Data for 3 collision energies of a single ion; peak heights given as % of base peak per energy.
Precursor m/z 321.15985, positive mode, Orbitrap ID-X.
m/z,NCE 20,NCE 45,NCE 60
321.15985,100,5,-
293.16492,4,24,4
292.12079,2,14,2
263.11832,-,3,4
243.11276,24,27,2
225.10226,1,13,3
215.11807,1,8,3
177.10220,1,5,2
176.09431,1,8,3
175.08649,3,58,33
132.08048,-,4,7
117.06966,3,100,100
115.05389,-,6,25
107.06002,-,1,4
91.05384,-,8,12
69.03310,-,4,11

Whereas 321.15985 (C20H21N2O2+) is the most intense fragment under gentle conditions, 117.06966 (C9H9+) prevails under harsh ones.
1. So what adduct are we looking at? [M+H]+
2. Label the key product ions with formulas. 293.16492 C19H21N2O+, 292.12079 C18H16N2O2+, 243.11276 C14H15N2O2+, 225.10226 C14H13N2O+, 175.08649 C10H11N2O+, 117.06966 C9H9+, 115.05389 C9H7+, 91.05384 C7H7+
3. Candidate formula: C20H20N2O2
4. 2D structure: O=C1CCCN1c1ccc(NC(=O)C2(c3ccccc3)CC2)cc1
